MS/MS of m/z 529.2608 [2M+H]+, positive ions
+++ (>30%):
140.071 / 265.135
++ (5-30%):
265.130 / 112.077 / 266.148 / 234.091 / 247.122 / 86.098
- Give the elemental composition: C14H17FN2O2
- Assign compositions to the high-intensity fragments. 265.135 C14H18FN2O2+, 140.071 C7H10NO2+, 112.077 C6H10NO+, 86.098 C5H12N+
- Molecule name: N-(4-fluoro-3-methylphenyl)-1-methyl-2-oxopiperidine-4-carboxamide
- Candidate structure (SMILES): Cc1cc(NC(=O)C2CCN(C)C(=O)C2)ccc1F
- Which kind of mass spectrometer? Bruker timsTOF Pro 2
- CE: 40 eV
- Collision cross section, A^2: 220.3
